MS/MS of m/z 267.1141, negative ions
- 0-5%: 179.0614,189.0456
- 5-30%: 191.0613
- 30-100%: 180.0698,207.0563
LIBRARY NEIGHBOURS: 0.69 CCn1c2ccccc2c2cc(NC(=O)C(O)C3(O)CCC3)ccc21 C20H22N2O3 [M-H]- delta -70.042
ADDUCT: [M-H]-
CANDIDATE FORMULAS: C7H18FN6O2P (+0.3 ppm), C8H18ClFN6O (-0.3 ppm), C16H16N2O2 (+0.7 ppm), C13H20ClF3 (+3.0 ppm), C9H21N2O5P (+9.6 ppm); 21 CHNOPSFCl formulas within 10 ppm
FORMULA: C16H16N2O2
PRECURSOR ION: C16H15N2O2-
SMILES: CCn1c2ccccc2c2cc(NC(=O)CO)ccc21
NAME: N-(9-ethyl-9H-carbazol-3-yl)-2-hydroxyacetamide
INSTRUMENT: Bruker timsTOF Pro 2
COLLISION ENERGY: 60 eV
CCS: 168.2
